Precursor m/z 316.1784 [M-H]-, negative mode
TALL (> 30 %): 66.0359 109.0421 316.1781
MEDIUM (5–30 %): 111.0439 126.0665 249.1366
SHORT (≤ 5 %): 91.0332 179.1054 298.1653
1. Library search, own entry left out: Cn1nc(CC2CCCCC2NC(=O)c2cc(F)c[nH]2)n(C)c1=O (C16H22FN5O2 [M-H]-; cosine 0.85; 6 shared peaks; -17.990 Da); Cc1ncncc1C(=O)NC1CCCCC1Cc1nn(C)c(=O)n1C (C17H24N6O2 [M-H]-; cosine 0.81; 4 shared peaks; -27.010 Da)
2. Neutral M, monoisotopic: 317.1852
3. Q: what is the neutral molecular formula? C16H23N5O2
4. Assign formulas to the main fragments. 298.1653 C16H20N5O-; 249.1366 C12H17N4O2-; 126.0665 C5H8N3O-; 109.0421 C5H5N2O-; 66.0359 C4H4N-
5. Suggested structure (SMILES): Cn1nc(CC2CCCCC2NC(=O)c2ccc[nH]2)n(C)c1=O
6. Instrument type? Bruker timsTOF Pro 2
7. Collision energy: 40 eV
8. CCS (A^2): 180.0
